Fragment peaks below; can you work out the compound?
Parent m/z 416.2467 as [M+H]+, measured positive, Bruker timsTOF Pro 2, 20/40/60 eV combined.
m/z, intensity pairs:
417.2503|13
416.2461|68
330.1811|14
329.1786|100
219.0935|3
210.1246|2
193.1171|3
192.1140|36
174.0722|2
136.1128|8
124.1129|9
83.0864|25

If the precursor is [M+H]+, then M = 416.2467 - 1.0073 = 415.2394 Da.
With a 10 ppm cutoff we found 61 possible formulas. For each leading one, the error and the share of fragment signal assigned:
C17H33F4N5S +0.3 ppm, 85%
C21H37NO5S +0.4 ppm, 86%
C23H34N3O2P +1.3 ppm, 85%
C22H30FN5O2 +2.6 ppm, 86%
C17H31ClFN9 +4.6 ppm, 85%
In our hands C22H30FN5O2 and C21H37NO5S covered the product ions equally; we went with C22H30FN5O2 (+2.6 ppm, RDBE 10).
The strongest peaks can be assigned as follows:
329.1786 C18H22FN4O+, loss of morpholine (C4H9NO)
83.0864 C6H11+, loss of C16H20FN5O2
Hit: 1-(cyclopentylmethyl)-N-[2-(3-fluorophenyl)-2-(morpholin-4-yl)ethyl]-5-methyl-1H-1,2,3-triazole-4-carboxamide, C22H30FN5O2, Cc1c(C(=O)NCC(c2cccc(F)c2)N2CCOCC2)nnn1CC1CCCC1
